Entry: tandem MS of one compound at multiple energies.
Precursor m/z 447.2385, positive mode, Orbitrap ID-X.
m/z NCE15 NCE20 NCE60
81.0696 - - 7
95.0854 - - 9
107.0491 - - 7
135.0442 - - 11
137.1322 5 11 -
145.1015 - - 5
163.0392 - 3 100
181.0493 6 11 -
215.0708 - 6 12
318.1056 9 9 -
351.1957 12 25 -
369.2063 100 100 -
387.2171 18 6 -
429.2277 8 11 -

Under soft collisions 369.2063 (C23H29O4+) leads; under hard collisions 163.0392 (C9H7O3+) leads.
adduct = [M+H]+
fragments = 429.2277 C25H33O6+, 387.2171 C23H31O5+, 369.2063 C23H29O4+, 351.1957 C23H27O3+, 215.0708 C13H11O3+, 181.0493 C9H9O4+, 163.0392 C9H7O3+, 137.1322 C10H17+
formula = C25H34O7
class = Benzofurans
smiles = C1(C)CCC2C(C)(C)C(OC(C)=O)C(O)CC2(C)C12Cc1c(O)cc(CO)c(C=O)c1O2
reported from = Stachybotrys chartarum
